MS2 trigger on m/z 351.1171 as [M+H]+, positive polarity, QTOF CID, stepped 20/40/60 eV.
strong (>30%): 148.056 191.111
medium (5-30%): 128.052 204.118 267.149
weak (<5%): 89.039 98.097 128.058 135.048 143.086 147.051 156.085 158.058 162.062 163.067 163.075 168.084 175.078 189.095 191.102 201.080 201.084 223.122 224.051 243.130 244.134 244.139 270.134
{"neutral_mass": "350.1100", "formula": "C17H19FN2O3S", "rdbe": "9", "smiles": "Cc1cc(CS(=O)(=O)N2CC3(CCCC3)c3cccc(F)c32)no1"}
